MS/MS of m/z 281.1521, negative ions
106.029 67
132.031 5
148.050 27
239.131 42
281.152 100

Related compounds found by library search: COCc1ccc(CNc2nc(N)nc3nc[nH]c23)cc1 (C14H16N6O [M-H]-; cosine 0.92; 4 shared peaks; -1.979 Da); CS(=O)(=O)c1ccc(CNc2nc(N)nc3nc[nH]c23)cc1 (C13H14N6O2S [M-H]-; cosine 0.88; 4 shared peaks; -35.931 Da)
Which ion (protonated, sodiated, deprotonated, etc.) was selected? [M-H]-
Q: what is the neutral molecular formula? C15H18N6
RDB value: 10
Canonical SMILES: c1cc(Cn2cnc3c(N)nc(N)nc32)cc(C(C)C)c1
Which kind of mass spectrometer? Bruker timsTOF Pro 2
CE: stepped 20/40/60 eV
CCS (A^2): 170.0
